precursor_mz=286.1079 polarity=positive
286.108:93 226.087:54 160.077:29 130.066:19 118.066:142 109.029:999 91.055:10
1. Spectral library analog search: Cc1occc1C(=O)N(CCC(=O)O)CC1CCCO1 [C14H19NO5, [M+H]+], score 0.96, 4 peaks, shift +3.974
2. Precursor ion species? [M+H]+
3. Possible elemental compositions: C16H15NO4 (+1.8 ppm), C9H12FN7O3 (+7.2 ppm), C7H14F3N7S (+8.0 ppm); 31 CHNOPSFCl formulas within 10 ppm
4. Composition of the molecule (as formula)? C16H15NO4
5. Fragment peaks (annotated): 226.087 C14H12NO2+, 118.066 C8H8N+, 109.029 C6H5O2+
6. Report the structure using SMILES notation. Cc1ccc(C(=O)N2CC(CC(=O)O)c3ccccc32)o1
7. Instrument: Bruker timsTOF Pro 2
8. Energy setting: 20/40/60 eV combined
9. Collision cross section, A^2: 162.1
